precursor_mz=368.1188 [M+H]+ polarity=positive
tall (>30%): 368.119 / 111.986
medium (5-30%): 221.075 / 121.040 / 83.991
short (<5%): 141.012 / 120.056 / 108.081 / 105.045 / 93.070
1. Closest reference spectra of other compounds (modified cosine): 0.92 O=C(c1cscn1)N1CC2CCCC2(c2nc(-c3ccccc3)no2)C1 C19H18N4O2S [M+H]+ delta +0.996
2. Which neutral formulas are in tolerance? C18H14F5N3 (+2.0 ppm), C18H17N5O2S (+3.3 ppm), C13H25Cl2F2NO4 (-3.7 ppm), C19H18N3O3P (+8.0 ppm); 108 CHNOPSFCl formulas within 10 ppm
3. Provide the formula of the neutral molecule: C18H17N5O2S
4. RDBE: 13
5. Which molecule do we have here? 3-{5-[(3aS,6aS)-2-(1,2-thiazole-3-carbonyl)-octahydrocyclopenta[c]pyrrol-3a-yl]-1,2,4-oxadiazol-3-yl}pyridine
6. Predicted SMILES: O=C(c1ccsn1)N1CC2CCCC2(c2nc(-c3cccnc3)no2)C1
7. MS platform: Bruker timsTOF Pro 2
8. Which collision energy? stepped 20/40/60 eV
9. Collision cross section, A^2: 183.9
